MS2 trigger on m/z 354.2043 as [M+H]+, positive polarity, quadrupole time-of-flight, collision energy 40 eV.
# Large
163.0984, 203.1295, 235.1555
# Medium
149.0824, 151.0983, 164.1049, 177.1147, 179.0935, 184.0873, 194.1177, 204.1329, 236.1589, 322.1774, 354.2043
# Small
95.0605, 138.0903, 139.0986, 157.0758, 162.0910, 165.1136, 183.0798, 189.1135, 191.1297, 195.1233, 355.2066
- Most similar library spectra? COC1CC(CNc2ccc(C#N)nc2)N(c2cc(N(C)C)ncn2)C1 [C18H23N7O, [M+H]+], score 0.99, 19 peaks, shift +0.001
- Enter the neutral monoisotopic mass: 353.1964
- Candidate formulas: C18H23N7O (+1.7 ppm), C10H27N9O3S (+3.6 ppm), C12H25F2N7O3 (-4.7 ppm); 36 CHNOPSFCl formulas within 10 ppm
- Formula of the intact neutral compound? C18H23N7O
- Determine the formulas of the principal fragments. 235.1555 C12H19N4O+, 203.1295 C11H15N4+, 179.0935 C8H11N4O+, 163.0984 C8H11N4+, 151.0983 C7H11N4+
- Substructures: methoxy; nitrile; pyridine; pyrrolidine; pyrimidine
- Annotated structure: C1(OC)CC(CNc2cccnc2C#N)N(c2cc(N(C)C)ncn2)C1
